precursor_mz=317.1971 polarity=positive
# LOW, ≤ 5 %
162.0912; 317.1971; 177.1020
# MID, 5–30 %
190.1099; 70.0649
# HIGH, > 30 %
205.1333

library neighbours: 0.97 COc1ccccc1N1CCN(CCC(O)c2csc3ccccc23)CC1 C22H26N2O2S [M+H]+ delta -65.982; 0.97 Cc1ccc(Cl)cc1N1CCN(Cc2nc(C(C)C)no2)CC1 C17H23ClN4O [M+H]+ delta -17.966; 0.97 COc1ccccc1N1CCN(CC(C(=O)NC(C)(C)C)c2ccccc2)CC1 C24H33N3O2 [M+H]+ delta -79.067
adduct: [M+H]+
neutral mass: 316.1899
formula: C17H24N4O2
fragments: 205.1333 C12H17N2O+, 190.1099 C11H14N2O+, 162.0912 C10H12NO+, 70.0649 C4H8N+
smiles: C(c1nc(C(C)C)no1)N1CCN(c2ccccc2OC)CC1
instrument: Orbitrap ID-X
collision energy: NCE 30
